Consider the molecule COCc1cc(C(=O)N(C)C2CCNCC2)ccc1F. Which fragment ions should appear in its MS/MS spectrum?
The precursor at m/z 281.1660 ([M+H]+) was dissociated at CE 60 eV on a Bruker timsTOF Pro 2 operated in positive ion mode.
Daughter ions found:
#m/e	RA
167.051	6
139.055	3
137.040	8
109.045	17
107.029	100
84.081	3
83.029	5
81.014	11
Collision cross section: 170.2
